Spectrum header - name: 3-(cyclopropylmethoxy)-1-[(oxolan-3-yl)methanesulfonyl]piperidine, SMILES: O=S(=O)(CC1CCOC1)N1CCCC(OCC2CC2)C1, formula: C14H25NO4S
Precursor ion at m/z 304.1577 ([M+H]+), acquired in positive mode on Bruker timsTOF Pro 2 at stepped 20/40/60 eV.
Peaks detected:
strong: 114.092; 240.196
medium: 84.081; 96.081; 168.139; 232.101; 304.158
weak: 250.111
CCS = 167.7
